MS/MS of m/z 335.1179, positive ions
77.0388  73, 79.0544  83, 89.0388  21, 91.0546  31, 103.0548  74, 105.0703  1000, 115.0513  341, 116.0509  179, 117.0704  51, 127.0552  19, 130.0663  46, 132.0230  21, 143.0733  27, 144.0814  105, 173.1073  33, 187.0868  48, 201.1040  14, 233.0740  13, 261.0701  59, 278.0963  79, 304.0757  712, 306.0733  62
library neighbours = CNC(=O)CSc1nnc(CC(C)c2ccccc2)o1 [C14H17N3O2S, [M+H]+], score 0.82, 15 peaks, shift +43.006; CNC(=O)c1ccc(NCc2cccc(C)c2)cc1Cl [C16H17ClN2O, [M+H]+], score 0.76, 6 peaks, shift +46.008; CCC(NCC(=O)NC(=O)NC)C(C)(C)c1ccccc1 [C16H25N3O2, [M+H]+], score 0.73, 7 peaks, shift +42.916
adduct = [M+H]+
formula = C15H18N4O3S
fragments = 304.0757 C14H14N3O3S+, 115.0513 C4H7N2O2+, 105.0703 C8H9+
groups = amide; imide; urea; thioether; benzene ring
smiles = CNC(=O)NC(=O)CSc1nnc(CC(C)c2ccccc2)o1
instrument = Bruker timsTOF Pro 2
collision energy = 20/40/60 eV combined
ccs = 176.4
